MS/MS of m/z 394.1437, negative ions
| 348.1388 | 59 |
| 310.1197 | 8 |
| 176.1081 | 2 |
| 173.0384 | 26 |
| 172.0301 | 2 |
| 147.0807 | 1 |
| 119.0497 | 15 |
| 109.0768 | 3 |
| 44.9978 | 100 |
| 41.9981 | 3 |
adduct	[M+HCOO]-
formula	C17H23N3O3S
smiles	Cc1nn(C)c(C)c1S(=O)(=O)N1CCC(c2ccc(O)cc2)CC1
instrument	Orbitrap ID-X
collision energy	stepped or merged NCE 15/20/60
